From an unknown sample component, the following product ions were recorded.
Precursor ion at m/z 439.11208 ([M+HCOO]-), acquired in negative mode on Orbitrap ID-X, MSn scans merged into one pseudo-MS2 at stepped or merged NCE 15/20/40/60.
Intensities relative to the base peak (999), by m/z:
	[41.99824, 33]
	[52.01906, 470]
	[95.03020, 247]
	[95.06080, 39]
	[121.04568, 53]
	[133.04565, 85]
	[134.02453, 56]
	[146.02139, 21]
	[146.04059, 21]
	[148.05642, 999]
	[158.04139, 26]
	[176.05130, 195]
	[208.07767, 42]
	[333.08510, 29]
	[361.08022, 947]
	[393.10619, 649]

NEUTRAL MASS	394.1140
PRECURSOR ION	C20H18F3N2O6-
FRAGMENTS	393.10619 C19H16F3N2O4-; 361.08022 C18H12F3N2O3-; 148.05642 C9H7FN-; 95.03020 C6H4F-; 52.01906 C3H2N-
NEUTRAL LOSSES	CH2O2 (formic acid from the adduct) to 393.10619
DIAGNOSTIC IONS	41.99824 = cyanate
FORMULA	C19H17F3N2O4
RDBE	11
GROUPS	amide; methoxy; carbamate; benzene ring; aryl fluoride
SMILES	c1cc(NC(=O)C2c3cc(F)ccc3CCN2C(=O)OC)cc(OC(F)F)c1
